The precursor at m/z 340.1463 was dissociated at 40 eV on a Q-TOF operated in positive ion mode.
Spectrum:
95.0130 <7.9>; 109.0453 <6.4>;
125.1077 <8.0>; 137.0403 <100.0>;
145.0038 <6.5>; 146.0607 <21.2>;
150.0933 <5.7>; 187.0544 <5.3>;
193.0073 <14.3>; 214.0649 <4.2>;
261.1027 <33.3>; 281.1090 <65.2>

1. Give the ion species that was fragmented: [M+H]+
2. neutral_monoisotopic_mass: 339.1383
3. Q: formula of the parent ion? C19H19FN3O2+
4. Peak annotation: 281.1090 C17H14FN2O+; 261.1027 C17H13N2O+; 137.0403 C8H6FO+; 109.0453 C7H6F+
5. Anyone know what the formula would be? C19H18FN3O2
6. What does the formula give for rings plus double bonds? 12
7. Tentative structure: CNC(=O)Cn1ccc2ccc(NC(=O)c3cc(C)ccc3F)cc21
